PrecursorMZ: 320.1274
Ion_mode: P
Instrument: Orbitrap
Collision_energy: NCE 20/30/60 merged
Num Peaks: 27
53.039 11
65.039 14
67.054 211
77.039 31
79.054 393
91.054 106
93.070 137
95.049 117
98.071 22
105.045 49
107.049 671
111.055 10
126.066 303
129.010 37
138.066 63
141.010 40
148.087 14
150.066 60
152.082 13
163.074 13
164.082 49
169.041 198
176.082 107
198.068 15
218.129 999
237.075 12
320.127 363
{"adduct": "[M+H]+", "neutral_mass": "319.1200", "precursor_ion": "C15H19ClN5O+", "fragments": "218.129 C12H16N3O+; 176.082 C9H10N3O+; 138.066 C6H8N3O+; 126.066 C5H8N3O+; 93.070 C7H9+; 91.054 C7H7+; 79.054 C6H7+; 67.054 C5H7+", "formula": "C15H18ClN5O", "rdbe": "9", "groups": "aniline nitrogen, piperidine, pyrrolidine, pyrazole, aryl chloride", "smiles": "Cn1ccnc(N2C3CCC2CC(n2cc(Cl)cn2)C3)c1=O"}
